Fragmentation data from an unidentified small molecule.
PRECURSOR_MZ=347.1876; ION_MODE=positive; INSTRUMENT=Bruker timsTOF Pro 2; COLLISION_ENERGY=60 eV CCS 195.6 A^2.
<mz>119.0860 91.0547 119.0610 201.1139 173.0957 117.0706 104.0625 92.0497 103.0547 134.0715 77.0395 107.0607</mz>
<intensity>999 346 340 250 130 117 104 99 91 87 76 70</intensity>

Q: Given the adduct [M+H]+, what is the neutral mass? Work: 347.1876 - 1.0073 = 346.1803 Da.
Taking C21H22N4O from the 43 candidates at 10 ppm (+2.8 ppm error, RDBE 13).
Fragments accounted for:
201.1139 C11H13N4+, loss of C10H10O
119.0860 C9H11+, loss of C12H12N4O
117.0706 C9H9+, loss of C12H14N4O
104.0625 C8H8+, loss of C13H15N4O
103.0547 C8H7+, loss of C13H16N4O
92.0497 C6H6N+, loss of C15H17N3O
91.0547 C7H7+, loss of C14H16N4O; benzyl/tropylium
So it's Cc1ccc(C)c(CC(=O)Nc2cccc(-c3nc(C4CC4)n[nH]3)c2)c1, which fits C21H22N4O.
